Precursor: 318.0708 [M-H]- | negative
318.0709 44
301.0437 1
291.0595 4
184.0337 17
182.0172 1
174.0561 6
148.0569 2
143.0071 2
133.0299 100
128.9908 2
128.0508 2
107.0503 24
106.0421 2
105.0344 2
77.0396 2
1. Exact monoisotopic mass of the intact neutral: 319.0775
2. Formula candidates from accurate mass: C17H15ClFNO2 (+1.7 ppm), C19H14NO2P (+5.8 ppm), C9H21NO7S2 (+6.7 ppm), C11H18N3O4PS (+7.9 ppm), C14H19ClFNO2S (-8.9 ppm); 64 CHNOPSFCl formulas within 10 ppm
3. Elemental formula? C17H15ClFNO2
4. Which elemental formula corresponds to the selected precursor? C17H14ClFNO2-
5. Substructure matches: amide; phenol; benzene ring; aryl fluoride; aryl chloride
6. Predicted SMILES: N(C(=O)Cc1ccccc1O)C1CC1c1ccc(Cl)c(F)c1
7. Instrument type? Bruker timsTOF Pro 2
8. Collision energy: stepped 20/40/60 eV
9. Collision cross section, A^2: 175.3
